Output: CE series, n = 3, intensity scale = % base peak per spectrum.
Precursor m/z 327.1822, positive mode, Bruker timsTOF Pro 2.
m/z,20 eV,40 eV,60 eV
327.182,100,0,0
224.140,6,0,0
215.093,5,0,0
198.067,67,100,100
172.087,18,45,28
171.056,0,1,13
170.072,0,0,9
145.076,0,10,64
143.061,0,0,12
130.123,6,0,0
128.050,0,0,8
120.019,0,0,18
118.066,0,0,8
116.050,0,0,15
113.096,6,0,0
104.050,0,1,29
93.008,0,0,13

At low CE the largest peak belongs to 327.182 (C18H23N4O2+); by high CE, 198.067 (C11H8N3O+) is largest.
- How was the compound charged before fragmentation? [M+H]+
- Annotated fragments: 198.067 C11H8N3O+; 172.087 C10H10N3+; 120.019 C5H2N3O+; 104.050 C7H6N+
- Neutral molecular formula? C18H22N4O2
- Give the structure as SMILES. c1nc(-c2ccccc2)ncc1NC(=O)NC(C)C1CCOCC1
- What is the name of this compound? 1-[1-(oxan-4-yl)ethyl]-3-(2-phenylpyrimidin-5-yl)urea
